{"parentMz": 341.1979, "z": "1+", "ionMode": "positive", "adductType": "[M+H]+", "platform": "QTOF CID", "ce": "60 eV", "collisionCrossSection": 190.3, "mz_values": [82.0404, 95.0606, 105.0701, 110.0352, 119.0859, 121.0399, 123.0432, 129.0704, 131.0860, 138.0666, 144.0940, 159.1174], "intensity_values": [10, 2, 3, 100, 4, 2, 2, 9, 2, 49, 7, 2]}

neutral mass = 340.1899
precursor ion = C19H25N4O2+
formula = C19H24N4O2
smiles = c1(C)cccc(C2CCCN2C(=O)C(=O)Nc2cnn(CC)c2)c1C
